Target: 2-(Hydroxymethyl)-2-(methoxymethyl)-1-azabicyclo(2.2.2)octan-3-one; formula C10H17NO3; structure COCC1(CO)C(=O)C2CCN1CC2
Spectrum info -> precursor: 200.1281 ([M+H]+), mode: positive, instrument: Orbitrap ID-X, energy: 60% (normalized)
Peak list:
strong (>30%): 138.0912
medium (5-30%): 120.0806 82.0649 55.0541 110.0599 84.0806 108.0806 96.0806 110.0962 67.0540 94.0649 122.0962
